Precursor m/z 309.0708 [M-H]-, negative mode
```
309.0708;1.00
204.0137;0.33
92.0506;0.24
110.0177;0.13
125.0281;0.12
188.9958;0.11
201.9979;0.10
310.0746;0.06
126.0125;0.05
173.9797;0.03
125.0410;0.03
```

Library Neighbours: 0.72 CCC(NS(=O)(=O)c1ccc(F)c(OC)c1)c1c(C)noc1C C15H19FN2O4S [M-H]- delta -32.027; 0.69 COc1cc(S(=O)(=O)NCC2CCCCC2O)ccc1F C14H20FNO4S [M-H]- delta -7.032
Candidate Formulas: C14H15FN2O3S (-2.1 ppm), C12H15ClN6S (+4.3 ppm), C11H19ClN2O4S (+8.6 ppm); 65 CHNOPSFCl formulas within 10 ppm
Formula: C14H15FN2O3S
Fragments: 204.0137 C7H7FNO3S-, 201.9979 C7H5FNO3S-, 125.0410 C7H6FO-, 110.0177 C6H3FO-, 92.0506 C6H6N-
Groups: methoxy; sulfonamide; benzene ring; pyridine; aryl fluoride
Smiles: COc1ccc(S(=O)(=O)NCCc2cccnc2)cc1F
Instrument: Bruker timsTOF Pro 2
Collision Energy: 20/40/60 eV combined
Ccs: 179.8
